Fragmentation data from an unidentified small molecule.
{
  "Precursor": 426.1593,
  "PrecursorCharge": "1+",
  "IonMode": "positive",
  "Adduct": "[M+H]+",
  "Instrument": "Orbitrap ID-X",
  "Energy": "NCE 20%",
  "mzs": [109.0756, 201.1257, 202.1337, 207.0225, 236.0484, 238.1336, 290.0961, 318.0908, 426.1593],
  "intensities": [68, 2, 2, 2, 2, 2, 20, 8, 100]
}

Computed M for [M+H]+: 426.1593 - 1.0073 = 425.1520
Searched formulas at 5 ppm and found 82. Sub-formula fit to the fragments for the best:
C21H23N5O3S -0.3 ppm, 100%
C19H17F2N9O -0.9 ppm, 100%
C22H16FN9 +1.8 ppm, 100%
C29H19N3O -1.9 ppm, 100%
NOTE: C21H23N5O3S and C22H16FN9 tie on coverage -> reporting C21H23N5O3S (-0.3 ppm, RDBE 13)
The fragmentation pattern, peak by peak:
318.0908 C15H16N3O3S+, loss of C6H8N2
290.0961 C14H16N3O2S+, loss of C7H8N2O
109.0756 C6H9N2+, loss of C15H15N3O3S
Cleaved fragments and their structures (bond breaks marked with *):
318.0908 *C(=O)C1CCCN(S(=O)(=O)c2cnn(-c3ccccc3)c2)C1
290.0961 *C1CCCN(S(=O)(=O)c2cnn(-c3ccccc3)c2)C1
109.0756 *Nc1ccc(C)cn1
Note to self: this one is Cc1ccc(NC(=O)C2CCCN(S(=O)(=O)c3cnn(-c4ccccc4)c3)C2)nc1, C21H23N5O3S.
